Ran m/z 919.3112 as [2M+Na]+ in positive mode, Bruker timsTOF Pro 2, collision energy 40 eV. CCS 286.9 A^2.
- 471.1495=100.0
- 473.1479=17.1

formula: C21H28N4O3S2
